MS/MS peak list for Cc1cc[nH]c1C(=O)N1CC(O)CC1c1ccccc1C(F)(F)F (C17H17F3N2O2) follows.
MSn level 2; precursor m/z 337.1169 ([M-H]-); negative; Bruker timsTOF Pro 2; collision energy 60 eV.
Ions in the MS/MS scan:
{80.0511, 100}
{145.0280, 95}
{152.0499, 23}
{172.0567, 12}
{142.0660, 12}
{126.0346, 11}
{105.0458, 9}
{137.0721, 8}
{173.0713, 5}
{115.0550, 5}
{133.0449, 4}
{161.0409, 4}
{143.0509, 4}
{66.0354, 3}
{119.0610, 3}
{68.9969, 3}
CCS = 174.0
